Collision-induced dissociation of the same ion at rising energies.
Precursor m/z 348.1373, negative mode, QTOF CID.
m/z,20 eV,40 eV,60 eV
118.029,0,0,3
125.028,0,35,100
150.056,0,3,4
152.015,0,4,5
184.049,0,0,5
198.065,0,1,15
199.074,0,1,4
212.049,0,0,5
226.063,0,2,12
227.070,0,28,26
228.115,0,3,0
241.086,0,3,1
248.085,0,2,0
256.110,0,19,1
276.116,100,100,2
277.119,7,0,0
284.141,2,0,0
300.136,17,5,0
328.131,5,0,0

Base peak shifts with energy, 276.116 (C14H15FN3O2-) first, then 125.028 (C6H4FNO-) at the top of the ramp.
Adduct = [M-H]-
Formula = C17H20FN3O4
Smiles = C(C)n1nc(C)c(C(=O)Nc2ccc(OC(C)C(=O)O)c(F)c2)c1C
